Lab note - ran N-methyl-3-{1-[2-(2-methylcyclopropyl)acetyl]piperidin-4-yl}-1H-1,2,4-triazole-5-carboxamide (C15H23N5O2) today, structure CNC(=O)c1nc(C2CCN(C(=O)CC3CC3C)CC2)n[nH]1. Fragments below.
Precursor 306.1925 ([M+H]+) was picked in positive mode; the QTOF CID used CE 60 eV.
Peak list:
m/z,rel_int,assignment
123.0924,1000,
94.0658,502,C6H8N+
162.0669,397,C8H8N3O+
77.0390,335,C6H5+
179.0939,267,C8H11N4O+
95.0733,266,C6H9N+
82.0656,178,C5H8N+
80.0498,162,C5H6N+
122.0604,144,C7H8NO+
108.0689,142,C6H8N2+
106.0657,128,C7H8N+
79.0548,125,C6H7+
108.0565,118,C5H6N3+
136.0878,98,C7H10N3+
175.1001,93,C9H11N4+
96.0816,81,C6H10N+
192.1258,69,C9H14N5+
95.0609,66,
93.0573,62,C6H7N+
210.1358,53,C9H16N5O+
